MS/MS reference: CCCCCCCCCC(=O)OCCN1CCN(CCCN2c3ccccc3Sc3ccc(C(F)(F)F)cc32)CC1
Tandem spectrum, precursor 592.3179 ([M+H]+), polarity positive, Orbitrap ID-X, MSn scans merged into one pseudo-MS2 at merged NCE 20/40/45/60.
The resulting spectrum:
Peak	m/z	relative abundance	assignment
1	199.1690	100	C12H23O2+
2	325.2845	28	C19H37N2O2+
3	98.0836	27	C5H10N2+
4	125.1071	26	C7H13N2+
5	143.1176	24	C7H15N2O+
6	97.0758	16	C5H9N2+
7	57.0698	16	C4H9+
8	280.0398	15	C14H9F3NS+
